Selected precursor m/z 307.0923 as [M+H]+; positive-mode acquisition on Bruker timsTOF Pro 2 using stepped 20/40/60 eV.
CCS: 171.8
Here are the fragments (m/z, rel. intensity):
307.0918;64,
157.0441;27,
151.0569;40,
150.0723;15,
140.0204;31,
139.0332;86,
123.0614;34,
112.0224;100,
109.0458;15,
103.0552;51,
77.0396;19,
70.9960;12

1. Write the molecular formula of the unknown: C15H15FN2O2S
2. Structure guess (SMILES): Cc1nc(CC(=O)NC2(c3ccccc3F)COC2)cs1
